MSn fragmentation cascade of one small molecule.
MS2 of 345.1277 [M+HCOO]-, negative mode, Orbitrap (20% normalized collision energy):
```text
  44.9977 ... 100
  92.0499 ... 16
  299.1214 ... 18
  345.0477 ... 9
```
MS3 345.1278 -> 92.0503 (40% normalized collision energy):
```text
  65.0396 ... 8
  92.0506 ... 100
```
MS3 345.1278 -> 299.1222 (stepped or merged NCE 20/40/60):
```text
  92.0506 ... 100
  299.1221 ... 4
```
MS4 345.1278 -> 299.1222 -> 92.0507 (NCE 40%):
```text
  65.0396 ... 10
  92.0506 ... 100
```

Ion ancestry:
C18H21N2O3S- -(C12H15NO3S)-> C6H6N-
C18H21N2O3S- -(CH2O2)-> C17H19N2OS- -(C11H13NOS)-> C6H6N-
{"formula": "C17H20N2OS", "smiles": "O=C(NCC1(c2cccs2)CCCC1)Nc1ccccc1"}
